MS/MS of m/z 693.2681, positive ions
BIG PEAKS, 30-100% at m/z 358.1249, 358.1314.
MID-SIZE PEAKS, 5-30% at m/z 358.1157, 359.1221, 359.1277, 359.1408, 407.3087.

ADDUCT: [2M+Na]+
FORMULA: C18H17N5O2
RDBE: 13
INSTRUMENT: Bruker timsTOF Pro 2
COLLISION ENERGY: 20/40/60 eV combined
